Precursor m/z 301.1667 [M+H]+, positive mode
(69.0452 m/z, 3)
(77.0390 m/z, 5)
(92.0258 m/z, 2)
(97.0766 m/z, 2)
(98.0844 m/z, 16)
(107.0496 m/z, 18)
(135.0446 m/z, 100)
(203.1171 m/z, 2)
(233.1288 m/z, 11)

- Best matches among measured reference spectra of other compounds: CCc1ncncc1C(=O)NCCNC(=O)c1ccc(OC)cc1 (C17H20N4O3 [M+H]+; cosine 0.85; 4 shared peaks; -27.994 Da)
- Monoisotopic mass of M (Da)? 300.1586
- Which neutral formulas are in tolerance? C9H20N10S (+0.4 ppm), C16H20N4O2 (+2.7 ppm), C9H17FN10O (+7.8 ppm), C9H25FN6S2 (+9.4 ppm); 25 CHNOPSFCl formulas within 10 ppm
- Which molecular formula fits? C16H20N4O2
- Precursor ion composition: C16H21N4O2+
- Functional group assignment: amide, methoxy, tertiary amine, benzene ring, piperazine, imidazole
- Structural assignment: COc1cccc(C(=O)N2CCN(C)C(c3ncc[nH]3)C2)c1
- Instrument: Bruker timsTOF Pro 2
- Energy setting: 40 eV
- Collision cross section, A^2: 170.4
